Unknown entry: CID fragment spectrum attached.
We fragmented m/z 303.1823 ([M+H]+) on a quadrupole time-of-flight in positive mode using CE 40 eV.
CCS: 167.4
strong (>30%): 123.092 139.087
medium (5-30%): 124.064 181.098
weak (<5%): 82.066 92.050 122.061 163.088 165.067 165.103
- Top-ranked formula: C16H22N4O2
- Annotated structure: COc1ccc(C)nc1NC(=O)CC(C)c1c(C)n[nH]c1C
